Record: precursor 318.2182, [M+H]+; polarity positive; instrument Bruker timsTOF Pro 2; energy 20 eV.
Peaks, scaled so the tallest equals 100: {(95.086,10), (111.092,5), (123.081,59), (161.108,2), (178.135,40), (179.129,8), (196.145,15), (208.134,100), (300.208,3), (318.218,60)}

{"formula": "C18H27N3O2", "smiles": "c1(C2OCCC2NC(=O)C2=CCCCCC2)c(C)nn(C)c1C", "name": "N-[(2R,3S)-2-(1,3,5-trimethyl-1H-pyrazol-4-yl)oxolan-3-yl]cyclohept-1-ene-1-carboxamide"}
